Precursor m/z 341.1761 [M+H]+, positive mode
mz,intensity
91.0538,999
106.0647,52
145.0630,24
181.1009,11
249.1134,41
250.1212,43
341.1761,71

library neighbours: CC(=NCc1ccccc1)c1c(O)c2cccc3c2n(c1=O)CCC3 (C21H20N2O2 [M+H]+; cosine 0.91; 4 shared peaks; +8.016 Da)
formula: C22H20N4
class: Diazanaphthalenes / Benzodiazines
groups: benzene ring, pyrimidine
smiles: c1ccc(CNc2nc(NCc3ccccc3)c3ccccc3n2)cc1
name: DBeQ
instrument: Orbitrap ID-X
collision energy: 45% (normalized)
